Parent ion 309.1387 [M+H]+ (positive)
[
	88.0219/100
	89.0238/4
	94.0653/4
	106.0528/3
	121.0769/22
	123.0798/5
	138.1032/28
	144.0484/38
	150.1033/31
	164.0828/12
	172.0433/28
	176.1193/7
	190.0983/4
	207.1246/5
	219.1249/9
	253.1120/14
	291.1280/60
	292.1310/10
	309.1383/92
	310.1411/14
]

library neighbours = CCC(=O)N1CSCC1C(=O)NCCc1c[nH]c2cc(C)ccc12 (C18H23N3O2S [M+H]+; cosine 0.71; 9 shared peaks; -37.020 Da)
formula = C14H20N4O2S
groups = amide, thioether, pyridine
smiles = CCC(=O)N1CSCC1C(=O)Nc1cccc(N(C)C)n1
instrument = Bruker timsTOF Pro 2
collision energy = 20/40/60 eV combined
ccs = 171.6
